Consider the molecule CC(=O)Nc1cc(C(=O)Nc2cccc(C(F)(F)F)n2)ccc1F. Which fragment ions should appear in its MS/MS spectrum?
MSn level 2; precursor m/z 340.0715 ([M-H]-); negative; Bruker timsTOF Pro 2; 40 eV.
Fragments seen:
161.034 100 C6H4F3N2-
132.046 59 C8H6NO-
187.012 39 C7H2F3N2O-
320.066 22 C15H9F3N3O2-
152.052 6 C8H7FNO-
167.006 5 C7HF2N2O-
91.030 4 C5H3N2-
162.019 3
Collision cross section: 175.3
